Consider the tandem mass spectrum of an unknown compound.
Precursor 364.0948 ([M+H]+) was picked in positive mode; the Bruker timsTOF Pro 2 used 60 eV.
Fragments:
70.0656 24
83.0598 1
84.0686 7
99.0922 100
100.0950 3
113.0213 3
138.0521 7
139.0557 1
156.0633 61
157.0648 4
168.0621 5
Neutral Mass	363.0864
Precursor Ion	C14H17F3N3O3S+
Fragments	156.0633 C5H9F3NO+, 138.0521 C5H7F3N+, 99.0922 C5H11N2+, 84.0686 C4H8N2+, 70.0656 C4H8N+
Formula	C14H16F3N3O3S
Rdbe	7
Groups	alcohol, tertiary amine, nitrile, sulfonamide, benzene ring, piperazine, trifluoromethyl
Smiles	N#Cc1ccccc1S(=O)(=O)N1CCN(CC(O)C(F)(F)F)CC1
